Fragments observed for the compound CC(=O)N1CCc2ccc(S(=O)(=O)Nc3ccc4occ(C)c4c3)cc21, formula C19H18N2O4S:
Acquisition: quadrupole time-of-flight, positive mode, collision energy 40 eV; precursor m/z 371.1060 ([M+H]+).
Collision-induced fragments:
strong (>30%): 91.057 131.087 146.062 147.069 [C9H9NO+]
